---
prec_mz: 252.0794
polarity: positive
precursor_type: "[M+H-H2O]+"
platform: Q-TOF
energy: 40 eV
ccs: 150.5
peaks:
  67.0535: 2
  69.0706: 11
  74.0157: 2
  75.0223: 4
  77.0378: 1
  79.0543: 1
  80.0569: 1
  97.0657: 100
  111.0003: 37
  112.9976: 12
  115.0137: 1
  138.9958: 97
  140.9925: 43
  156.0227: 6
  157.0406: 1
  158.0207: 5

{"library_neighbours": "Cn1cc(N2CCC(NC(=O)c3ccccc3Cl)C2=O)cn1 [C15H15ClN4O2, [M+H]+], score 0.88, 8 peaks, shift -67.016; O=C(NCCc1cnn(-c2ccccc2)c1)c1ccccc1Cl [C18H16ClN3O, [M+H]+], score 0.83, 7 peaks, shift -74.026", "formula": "C13H16ClNO3", "precursor_ion": "C13H15ClNO2+", "rdbe": "6", "smiles": "CCC(C)(CC(=O)O)NC(=O)c1ccccc1Cl"}
